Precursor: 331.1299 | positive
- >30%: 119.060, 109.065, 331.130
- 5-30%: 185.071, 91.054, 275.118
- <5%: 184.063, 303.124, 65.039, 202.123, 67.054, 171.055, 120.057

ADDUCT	[M+H]+
FORMULA	C18H14N6O
PRECURSOR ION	C18H15N6O+
FRAGMENTS	91.054 C7H7+
GROUPS	amide, benzene ring, pyridine
SMILES	Cc1ccc(-n2nnc(C(=O)Nc3cccc4ncccc34)n2)cc1
INSTRUMENT	Orbitrap ID-X
COLLISION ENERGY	15% (normalized)
